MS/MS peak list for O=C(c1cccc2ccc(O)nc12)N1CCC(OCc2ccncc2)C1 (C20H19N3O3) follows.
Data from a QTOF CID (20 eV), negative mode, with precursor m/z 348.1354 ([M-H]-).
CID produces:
large [above 30% of base peak]	239.083, 348.137
medium [5-30%]	108.046, 78.035
small [below 5%]	198.043
